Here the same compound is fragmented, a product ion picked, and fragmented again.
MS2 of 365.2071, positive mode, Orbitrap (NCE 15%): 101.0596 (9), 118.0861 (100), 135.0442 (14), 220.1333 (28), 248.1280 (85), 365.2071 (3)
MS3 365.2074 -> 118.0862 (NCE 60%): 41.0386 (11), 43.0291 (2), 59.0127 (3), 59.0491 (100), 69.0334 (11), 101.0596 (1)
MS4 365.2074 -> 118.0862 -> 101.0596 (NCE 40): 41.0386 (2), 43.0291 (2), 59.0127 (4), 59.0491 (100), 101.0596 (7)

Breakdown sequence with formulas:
C19H29N2O5+ -(C14H17NO3)-> C5H12NO2+ -(H3N)-> C5H9O2+
ADDUCT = [M+H]+
FORMULA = C19H28N2O5
SMILES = COC(=O)CCCNC(=O)C(CC(C)C)NC(=O)c1ccc(OC)cc1
